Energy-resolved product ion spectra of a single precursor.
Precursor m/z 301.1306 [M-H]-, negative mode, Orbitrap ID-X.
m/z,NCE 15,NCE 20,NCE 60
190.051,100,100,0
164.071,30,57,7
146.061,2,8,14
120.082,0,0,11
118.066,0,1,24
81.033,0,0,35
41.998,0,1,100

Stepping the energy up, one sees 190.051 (C10H8NO3-) lose its lead to 41.998 (CNO-).
FRAGMENTS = 190.051 C10H8NO3-; 164.071 C9H10NO2-; 146.061 C9H8NO-; 120.082 C8H10N-; 118.066 C8H8N-; 81.033 C3H3N3-; 41.998 CNO-
FORMULA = C15H18N4O3
SMILES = CCn1ccc(NC(=O)Nc2cccc(CCC(=O)O)c2)n1
